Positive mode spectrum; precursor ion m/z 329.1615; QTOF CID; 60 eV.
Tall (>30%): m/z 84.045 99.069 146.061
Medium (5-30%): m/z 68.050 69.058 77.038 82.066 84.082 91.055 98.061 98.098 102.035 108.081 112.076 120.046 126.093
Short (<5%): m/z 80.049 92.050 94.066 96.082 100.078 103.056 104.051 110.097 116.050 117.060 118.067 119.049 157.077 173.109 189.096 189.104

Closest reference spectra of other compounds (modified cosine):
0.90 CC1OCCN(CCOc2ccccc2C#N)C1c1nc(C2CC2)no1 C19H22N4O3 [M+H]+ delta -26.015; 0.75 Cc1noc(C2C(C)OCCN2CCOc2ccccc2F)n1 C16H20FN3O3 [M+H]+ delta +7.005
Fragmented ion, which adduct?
[M+H]+
Exact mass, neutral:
328.1535
Predicted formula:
C17H20N4O3
Which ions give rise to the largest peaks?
146.061 C9H8NO+; 120.046 C7H6NO+; 98.061 C5H8NO+; 84.045 C4H6NO+; 68.050 C4H6N+
Compound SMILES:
Cc1noc(C2C(C)OCCN2CCOc2ccccc2C#N)n1
